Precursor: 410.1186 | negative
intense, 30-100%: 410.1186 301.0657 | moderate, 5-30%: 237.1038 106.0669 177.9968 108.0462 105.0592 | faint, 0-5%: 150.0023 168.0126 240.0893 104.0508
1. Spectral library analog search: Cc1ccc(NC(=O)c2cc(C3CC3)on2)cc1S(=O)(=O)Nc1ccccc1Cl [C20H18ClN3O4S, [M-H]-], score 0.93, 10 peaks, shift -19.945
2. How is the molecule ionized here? [M-H]-
3. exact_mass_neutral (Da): 411.1253
4. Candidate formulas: C21H21N3O4S (+1.5 ppm), C17H20F2N5O3P (-3.2 ppm), C10H23F2N5O8S (+5.7 ppm), C16H24ClF6NS (+8.9 ppm); 176 CHNOPSFCl formulas within 10 ppm
5. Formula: C21H21N3O4S
6. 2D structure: Cc1cccc(NS(=O)(=O)c2cc(NC(=O)c3cc(C4CC4)on3)ccc2C)c1
7. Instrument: Bruker timsTOF Pro 2
8. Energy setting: stepped 20/40/60 eV
9. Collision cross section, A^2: 205.8
